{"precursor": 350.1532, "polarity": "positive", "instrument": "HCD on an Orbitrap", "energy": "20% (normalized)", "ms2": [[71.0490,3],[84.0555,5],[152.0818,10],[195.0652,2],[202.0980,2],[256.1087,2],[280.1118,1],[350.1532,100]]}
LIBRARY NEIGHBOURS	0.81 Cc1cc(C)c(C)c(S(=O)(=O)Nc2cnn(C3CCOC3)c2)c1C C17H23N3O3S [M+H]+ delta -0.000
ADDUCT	[M+H]+
FORMULA	C17H23N3O3S
SMILES	CC(C)(C)c1ccc(S(=O)(=O)Nc2cnn(C3CCOC3)c2)cc1
